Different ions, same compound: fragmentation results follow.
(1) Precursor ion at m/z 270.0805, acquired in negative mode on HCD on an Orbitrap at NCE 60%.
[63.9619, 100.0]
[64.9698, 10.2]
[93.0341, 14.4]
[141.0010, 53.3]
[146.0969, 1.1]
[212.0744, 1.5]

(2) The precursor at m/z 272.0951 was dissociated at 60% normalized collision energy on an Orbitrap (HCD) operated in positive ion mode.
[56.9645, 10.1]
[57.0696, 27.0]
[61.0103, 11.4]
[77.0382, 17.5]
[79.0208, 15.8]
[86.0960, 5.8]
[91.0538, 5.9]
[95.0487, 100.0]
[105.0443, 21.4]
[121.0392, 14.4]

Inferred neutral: 271.0878 from 270.0805 as [M-H]-, 271.0878 from 272.0951 as [M+H]+
Provide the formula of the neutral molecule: C12H17NO4S
Fragment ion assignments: from the [M+H]+ precursor, 95.0487 C6H7O+; 86.0960 C5H12N+; 77.0382 C6H5+; 57.0696 C4H9+
Can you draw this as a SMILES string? CC(C)CN(CC(=O)O)S(=O)(=O)c1ccccc1
